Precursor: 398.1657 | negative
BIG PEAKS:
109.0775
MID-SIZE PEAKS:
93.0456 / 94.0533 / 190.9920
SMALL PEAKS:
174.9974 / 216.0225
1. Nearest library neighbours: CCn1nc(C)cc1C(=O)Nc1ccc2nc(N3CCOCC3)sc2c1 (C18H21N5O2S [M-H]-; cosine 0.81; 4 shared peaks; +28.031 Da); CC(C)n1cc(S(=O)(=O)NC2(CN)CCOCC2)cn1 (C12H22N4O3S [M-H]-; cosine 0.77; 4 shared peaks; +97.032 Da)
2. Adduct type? [M-H]-
3. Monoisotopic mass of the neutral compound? 399.1729
4. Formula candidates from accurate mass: C20H25N5O2S (+0.2 ppm), C15H28F6NO2P (-8.0 ppm), C15H23F2N9S (-8.9 ppm), C15H31ClN3O5P (+10.0 ppm); 93 CHNOPSFCl formulas within 10 ppm
5. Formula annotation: C20H25N5O2S
6. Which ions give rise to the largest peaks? 109.0775 C6H9N2-; 94.0533 C5H6N2-; 93.0456 C5H5N2-
7. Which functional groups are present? amide; benzene ring; morpholine; pyrazole; thiazole
8. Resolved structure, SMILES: CCn1nc(C(C)C)cc1C(=O)Nc1ccc2nc(N3CCOCC3)sc2c1
9. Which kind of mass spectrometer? Bruker timsTOF Pro 2
10. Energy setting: 60 eV
11. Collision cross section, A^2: 213.2
